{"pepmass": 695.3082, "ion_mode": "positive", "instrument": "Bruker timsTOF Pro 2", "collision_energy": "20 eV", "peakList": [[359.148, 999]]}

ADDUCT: [2M+Na]+
FORMULA: C19H20N4O2
FRAGMENTS: 359.148 C19H20N4NaO2+
